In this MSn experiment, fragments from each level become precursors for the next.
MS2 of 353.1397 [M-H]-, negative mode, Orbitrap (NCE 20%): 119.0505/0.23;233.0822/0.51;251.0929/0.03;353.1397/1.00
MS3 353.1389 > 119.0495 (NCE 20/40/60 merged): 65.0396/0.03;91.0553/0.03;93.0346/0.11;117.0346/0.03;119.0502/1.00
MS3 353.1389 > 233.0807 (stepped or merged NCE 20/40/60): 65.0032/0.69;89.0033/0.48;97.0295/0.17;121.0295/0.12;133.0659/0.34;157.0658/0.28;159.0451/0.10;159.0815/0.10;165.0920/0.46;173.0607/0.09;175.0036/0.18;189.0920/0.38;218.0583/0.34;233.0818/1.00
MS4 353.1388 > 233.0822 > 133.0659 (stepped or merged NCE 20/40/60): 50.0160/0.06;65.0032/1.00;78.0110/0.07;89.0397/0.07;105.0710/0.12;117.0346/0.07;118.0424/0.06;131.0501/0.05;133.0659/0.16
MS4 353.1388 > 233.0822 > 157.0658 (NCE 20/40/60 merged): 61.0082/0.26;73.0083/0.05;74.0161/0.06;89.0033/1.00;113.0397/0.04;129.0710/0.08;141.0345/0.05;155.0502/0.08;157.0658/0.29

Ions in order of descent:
C21H21O5- -(C13H14O4)-> C8H7O-
C21H21O5- -(C8H8O)-> C13H13O4- -(C4H4O3)-> C9H9O-
C21H21O5- -(C8H8O)-> C13H13O4- -(C2H4O3)-> C11H9O-
Question: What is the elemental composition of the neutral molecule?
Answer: C21H22O5
Question: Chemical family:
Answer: Flavans
Question: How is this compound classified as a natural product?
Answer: Shikimates and Phenylpropanoids > Flavonoids > Flavanones
Question: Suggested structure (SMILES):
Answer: COc1cc(O)c(CC=C(C)C)c2c1C(=O)CC(c1ccc(O)cc1)O2
Question: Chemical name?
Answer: Isoxanthohumol(Sophora)
Question: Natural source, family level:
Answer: Cannabaceae
